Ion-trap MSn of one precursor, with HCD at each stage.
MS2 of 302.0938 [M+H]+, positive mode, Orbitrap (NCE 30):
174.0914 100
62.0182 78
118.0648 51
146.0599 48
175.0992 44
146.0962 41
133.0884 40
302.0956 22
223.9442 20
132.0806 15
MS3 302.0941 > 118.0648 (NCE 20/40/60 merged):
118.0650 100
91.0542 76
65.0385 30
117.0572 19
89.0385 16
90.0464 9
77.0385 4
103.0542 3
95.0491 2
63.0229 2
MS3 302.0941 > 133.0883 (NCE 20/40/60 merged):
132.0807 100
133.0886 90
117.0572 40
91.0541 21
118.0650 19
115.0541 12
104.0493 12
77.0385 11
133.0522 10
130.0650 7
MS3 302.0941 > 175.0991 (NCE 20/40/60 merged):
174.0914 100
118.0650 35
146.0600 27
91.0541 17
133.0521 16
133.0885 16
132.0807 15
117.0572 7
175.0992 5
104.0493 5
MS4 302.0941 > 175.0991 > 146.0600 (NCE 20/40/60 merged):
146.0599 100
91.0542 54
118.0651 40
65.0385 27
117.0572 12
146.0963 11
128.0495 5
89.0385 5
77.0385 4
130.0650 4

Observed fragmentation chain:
C17H17ClNO2+ -(C9H9ClO2)-> C8H8N+
C17H17ClNO2+ -(C8H6ClO2)-> C9H11N+
C17H17ClNO2+ -(C6H4ClO)-> C11H13NO+ -(C2H5)-> C9H8NO+
Question: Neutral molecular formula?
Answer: C17H16ClNO2
Question: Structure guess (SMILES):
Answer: c1(OCC(=O)N2CCCc3ccccc32)ccccc1Cl
